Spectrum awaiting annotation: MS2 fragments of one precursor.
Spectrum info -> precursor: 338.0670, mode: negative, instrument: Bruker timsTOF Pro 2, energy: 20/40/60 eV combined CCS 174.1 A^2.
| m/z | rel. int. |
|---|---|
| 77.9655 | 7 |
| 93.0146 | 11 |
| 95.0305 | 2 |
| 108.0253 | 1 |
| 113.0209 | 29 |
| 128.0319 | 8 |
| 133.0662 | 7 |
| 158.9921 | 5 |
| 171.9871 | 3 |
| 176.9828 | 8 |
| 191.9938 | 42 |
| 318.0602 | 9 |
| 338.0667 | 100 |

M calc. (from [M-H]-): 338.0670 + 1.0073 = 339.0743 Da
formula_candidates=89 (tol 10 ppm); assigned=C16H15F2NO3S; error=+0.6 ppm; rdbe=9
Observed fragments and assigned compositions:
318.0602 C16H13FNO3S-, loss of hydrogen fluoride (FH)
191.9938 C6H4F2NO2S-, loss of C10H10O
176.9828 C6H3F2O2S-, loss of C10H11NO
133.0662 C9H9O-, loss of C7H5F2NO2S
113.0209 C6H3F2-, loss of C10H11NO3S
93.0146 C6H2F-, loss of C10H12FNO3S
77.9655 NO2S-, loss of C16H14F2O
Observed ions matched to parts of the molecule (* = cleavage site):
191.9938 *NS(=O)(=O)c1cc(F)ccc1F
176.9828 *S(=O)(=O)c1cc(F)ccc1F
133.0662 *C1CCOc2ccccc21
113.0209 *c1cc(F)ccc1F
The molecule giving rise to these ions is O=S(=O)(NCC1CCOc2ccccc21)c1cc(F)ccc1F (C16H15F2NO3S).
Isomeric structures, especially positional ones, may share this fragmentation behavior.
